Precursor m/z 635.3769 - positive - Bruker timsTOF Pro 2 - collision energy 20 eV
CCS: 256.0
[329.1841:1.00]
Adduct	[2M+Na]+
Formula	C17H26N2O3
Fragments	329.1841 C17H26N2NaO3+
